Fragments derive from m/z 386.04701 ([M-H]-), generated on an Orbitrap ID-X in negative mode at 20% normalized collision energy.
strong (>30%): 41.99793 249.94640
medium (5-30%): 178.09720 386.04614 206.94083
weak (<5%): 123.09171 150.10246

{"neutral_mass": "387.0556", "precursor_ion": "C13H17IN5O-", "formula": "C13H18IN5O", "smiles": "Cn1ncc(I)c1C(=O)NCc1cc(C(C)(C)C)n[nH]1"}
